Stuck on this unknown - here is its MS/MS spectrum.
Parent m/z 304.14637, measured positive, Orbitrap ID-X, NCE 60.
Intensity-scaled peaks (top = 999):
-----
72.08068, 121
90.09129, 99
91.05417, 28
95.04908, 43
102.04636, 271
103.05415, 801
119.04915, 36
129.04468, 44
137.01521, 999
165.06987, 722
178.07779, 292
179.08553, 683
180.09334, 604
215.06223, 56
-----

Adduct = [M+H]+
Formula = C18H22ClNO
Smiles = CN(C)CCOC(C)(c1ccccc1)c1ccc(Cl)cc1
Name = Chlorphenoxamine
